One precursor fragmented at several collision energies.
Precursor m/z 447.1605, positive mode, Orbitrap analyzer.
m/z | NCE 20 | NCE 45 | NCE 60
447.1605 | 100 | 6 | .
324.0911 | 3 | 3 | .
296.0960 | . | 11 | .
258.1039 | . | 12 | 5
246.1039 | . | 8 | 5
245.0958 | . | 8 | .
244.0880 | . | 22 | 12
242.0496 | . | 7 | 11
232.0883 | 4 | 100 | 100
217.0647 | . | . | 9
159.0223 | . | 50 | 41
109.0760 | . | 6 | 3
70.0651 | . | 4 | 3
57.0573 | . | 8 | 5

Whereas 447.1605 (C20H24FN6O3S+) is the most intense fragment under gentle conditions, 232.0883 (C12H11FN3O+) prevails under harsh ones.
Which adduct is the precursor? [M+H]+
Peak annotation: 258.1039 C14H13FN3O+; 244.0880 C13H11FN3O+; 232.0883 C12H11FN3O+; 159.0223 C5H7N2O2S+
State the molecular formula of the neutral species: C20H23FN6O3S
Identify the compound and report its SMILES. COc1ccc(-c2ncnc(N3CC(N(C)S(=O)(=O)c4c(C)n[nH]c4C)C3)c2F)cc1
